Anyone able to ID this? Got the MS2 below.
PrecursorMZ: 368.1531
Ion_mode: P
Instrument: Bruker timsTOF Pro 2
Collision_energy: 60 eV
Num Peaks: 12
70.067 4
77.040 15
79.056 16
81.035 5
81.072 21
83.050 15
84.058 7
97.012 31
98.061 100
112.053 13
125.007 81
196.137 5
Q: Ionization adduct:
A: [M+H]+
Q: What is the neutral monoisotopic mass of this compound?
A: 367.1453
Q: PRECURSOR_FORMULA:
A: C18H26NO5S+
Q: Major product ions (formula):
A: 125.007 C6H5OS+; 112.053 C6H8O2+; 98.061 C5H8NO+; 97.012 C5H5S+; 83.050 C5H7O+; 81.072 C6H9+; 79.056 C6H7+; 77.040 C6H5+
Q: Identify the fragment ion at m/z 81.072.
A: C6H9+
Q: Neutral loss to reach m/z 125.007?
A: C12H21NO4
Q: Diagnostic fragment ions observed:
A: 77.040 = phenyl
Q: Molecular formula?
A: C18H25NO5S
Q: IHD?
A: 7
Q: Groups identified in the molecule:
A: amide, sulfone, alcohol, benzene ring
Q: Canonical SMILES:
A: CC1(C)C(O)CC1NC(=O)C1(S(=O)(=O)c2ccccc2)CCOCC1
